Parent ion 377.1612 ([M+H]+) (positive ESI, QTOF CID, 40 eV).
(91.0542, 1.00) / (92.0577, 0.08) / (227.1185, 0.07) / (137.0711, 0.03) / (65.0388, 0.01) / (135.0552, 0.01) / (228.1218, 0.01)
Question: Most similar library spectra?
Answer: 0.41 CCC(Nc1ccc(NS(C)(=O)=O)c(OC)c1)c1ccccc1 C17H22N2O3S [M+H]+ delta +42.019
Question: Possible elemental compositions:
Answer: C21H20N4O3 (+1.0 ppm), C14H29FO8S (-7.4 ppm), C21H25FO3S (+8.2 ppm), C9H17F5N10O (+8.6 ppm); 102 CHNOPSFCl formulas within 10 ppm
Question: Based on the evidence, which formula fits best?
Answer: C21H20N4O3
Question: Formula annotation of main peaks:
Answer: 227.1185 C14H15N2O+; 91.0542 C7H7+
Question: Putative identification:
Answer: 1-benzyl-N-(2-oxo-2,3-dihydro-1,3-benzoxazol-5-yl)-5-(propan-2-yl)-1H-pyrazole-4-carboxamide
Question: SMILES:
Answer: CC(C)c1c(C(=O)Nc2ccc3oc(=O)[nH]c3c2)cnn1Cc1ccccc1
